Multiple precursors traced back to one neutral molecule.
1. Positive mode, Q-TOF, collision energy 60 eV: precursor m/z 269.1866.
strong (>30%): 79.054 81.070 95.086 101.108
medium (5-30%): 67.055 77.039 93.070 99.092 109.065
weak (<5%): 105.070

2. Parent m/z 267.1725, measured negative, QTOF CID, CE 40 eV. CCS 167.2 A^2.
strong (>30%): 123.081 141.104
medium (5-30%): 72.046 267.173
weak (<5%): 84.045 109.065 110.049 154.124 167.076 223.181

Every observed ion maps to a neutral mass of 268.1793 from 269.1866 as [M+H]+; 268.1798 from 267.1725 as [M-H]-.
Question: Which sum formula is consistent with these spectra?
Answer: C14H24N2O3
Question: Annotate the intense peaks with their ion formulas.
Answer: from the [M+H]+ precursor, 101.108 C5H13N2+, 95.086 C7H11+, 81.070 C6H9+, 79.054 C6H7+, 67.055 C5H7+
Question: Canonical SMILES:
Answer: CN1CCN(C(=O)CC2(CC(=O)O)CCCC2)CC1
